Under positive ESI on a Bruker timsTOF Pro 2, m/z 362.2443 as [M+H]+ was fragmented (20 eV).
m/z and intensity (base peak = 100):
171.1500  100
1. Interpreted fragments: 171.1500 C9H19N2O+
2. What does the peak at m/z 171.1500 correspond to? C9H19N2O+
3. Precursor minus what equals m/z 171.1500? C11H13NO2
4. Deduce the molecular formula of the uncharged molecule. C20H31N3O3
5. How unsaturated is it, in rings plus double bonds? 7
6. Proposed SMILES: COc1cccc(CC(C)NC(=O)N2CCN(C3CCOCC3)CC2)c1
